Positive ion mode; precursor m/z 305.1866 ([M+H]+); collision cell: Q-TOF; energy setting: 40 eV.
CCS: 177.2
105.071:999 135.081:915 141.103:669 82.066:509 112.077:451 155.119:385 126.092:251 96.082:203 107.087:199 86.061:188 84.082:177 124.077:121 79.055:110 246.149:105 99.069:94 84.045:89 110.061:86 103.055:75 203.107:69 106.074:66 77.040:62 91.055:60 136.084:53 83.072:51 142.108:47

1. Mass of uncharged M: 304.1787
2. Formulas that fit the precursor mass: C17H24N2O3 (+2.1 ppm), C17H27ClF2 (+7.9 ppm), C14H28N2O3S (-9.0 ppm); 15 CHNOPSFCl formulas within 10 ppm
3. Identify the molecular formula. C17H24N2O3
4. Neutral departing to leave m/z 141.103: C10H12O2
5. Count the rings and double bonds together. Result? 7
6. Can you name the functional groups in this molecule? amide; benzene ring; piperidine
7. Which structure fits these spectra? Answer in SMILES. CNC(=O)C1CCN(C(=O)COc2cccc(C)c2C)CC1
8. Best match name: 1-[2-(2,3-dimethylphenoxy)acetyl]-N-methylpiperidine-4-carboxamide
